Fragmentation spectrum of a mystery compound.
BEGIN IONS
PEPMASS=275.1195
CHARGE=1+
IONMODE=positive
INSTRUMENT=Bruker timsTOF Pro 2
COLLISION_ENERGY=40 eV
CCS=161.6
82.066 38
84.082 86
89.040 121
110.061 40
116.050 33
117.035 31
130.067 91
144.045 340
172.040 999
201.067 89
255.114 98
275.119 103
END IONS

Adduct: [M+H]+
Neutral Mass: 274.1118
Precursor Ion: C15H16FN2O2+
Fragments: 255.114 C15H15N2O2+; 201.067 C11H9N2O2+; 172.040 C10H6NO2+; 130.067 C6H9FNO+; 84.082 C5H10N+
Neutral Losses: FH (hydrogen fluoride) to 255.114
Diagnostic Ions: 84.082 = tetrahydropyridinium (piperidine type)
Formula: C15H15FN2O2
Rdbe: 9
Groups: amide, benzene ring, pyridine, piperidine
Smiles: O=C(c1c[nH]c(=O)c2ccccc12)N1CCCC(F)C1
